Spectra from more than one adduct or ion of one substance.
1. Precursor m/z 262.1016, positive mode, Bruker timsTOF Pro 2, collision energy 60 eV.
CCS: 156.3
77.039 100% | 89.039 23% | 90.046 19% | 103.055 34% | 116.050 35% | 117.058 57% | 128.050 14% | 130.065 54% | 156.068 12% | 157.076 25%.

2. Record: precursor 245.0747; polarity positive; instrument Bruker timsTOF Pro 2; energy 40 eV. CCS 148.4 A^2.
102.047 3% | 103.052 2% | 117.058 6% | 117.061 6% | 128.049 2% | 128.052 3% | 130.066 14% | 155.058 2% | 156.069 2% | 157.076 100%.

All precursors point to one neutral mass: 261.0943 from 262.1016 as [M+H]+; 261.0940 from 245.0747 as [M+H-NH3]+.
{"formula": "C13H15N3OS", "fragments": "from the [M+H-NH3]+ precursor, 157.076 C10H9N2+", "smiles": "C(N)(=O)C(C)SCc1ccn(-c2ccccc2)n1", "name": "2-{[(1-phenyl-1H-pyrazol-3-yl)methyl]sulfanyl}propanamide"}
